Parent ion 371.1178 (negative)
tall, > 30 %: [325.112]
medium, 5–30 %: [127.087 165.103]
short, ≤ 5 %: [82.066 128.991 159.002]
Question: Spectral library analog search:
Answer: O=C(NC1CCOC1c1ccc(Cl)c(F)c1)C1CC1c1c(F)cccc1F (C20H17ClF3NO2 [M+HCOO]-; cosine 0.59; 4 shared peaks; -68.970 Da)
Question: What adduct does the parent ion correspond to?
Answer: [M+HCOO]-
Question: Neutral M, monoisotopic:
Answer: 326.1197
Question: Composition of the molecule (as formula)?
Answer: C16H20ClFN2O2
Question: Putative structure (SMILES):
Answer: C=CCNC(=O)C(C)NC1CCOC1c1ccc(Cl)c(F)c1
Question: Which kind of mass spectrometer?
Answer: Bruker timsTOF Pro 2
Question: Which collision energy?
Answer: 20 eV
Question: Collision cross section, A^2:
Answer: 183.7
